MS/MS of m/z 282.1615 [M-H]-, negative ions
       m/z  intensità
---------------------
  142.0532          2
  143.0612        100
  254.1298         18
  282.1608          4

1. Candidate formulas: C17H21N3O (+1.1 ppm), C14H22FN3O2 (-2.9 ppm), C9H25N5O3S (+3.4 ppm), C12H21F4N3 (+5.7 ppm), C11H26ClN3O3 (+8.9 ppm); 15 CHNOPSFCl formulas within 10 ppm
2. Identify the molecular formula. C17H21N3O
3. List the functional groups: amide; benzene ring; imidazole
4. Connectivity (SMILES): CCC1(CNC(=O)c2c[nH]c(-c3ccccc3)n2)CCC1
5. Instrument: Bruker timsTOF Pro 2
6. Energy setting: 40 eV
7. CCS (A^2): 175.8
